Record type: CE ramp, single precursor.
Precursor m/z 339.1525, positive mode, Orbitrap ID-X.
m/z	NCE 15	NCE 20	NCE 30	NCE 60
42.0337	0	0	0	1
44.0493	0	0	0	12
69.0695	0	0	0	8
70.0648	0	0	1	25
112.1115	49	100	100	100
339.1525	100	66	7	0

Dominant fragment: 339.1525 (C20H23N2OS+) at low energy, 112.1115 (C7H14N+) at high energy.
ADDUCT	[M+H]+
FORMULA	C20H22N2OS
SMILES	CC1CCN(CC(=O)N2c3ccccc3Sc3ccccc32)CC1
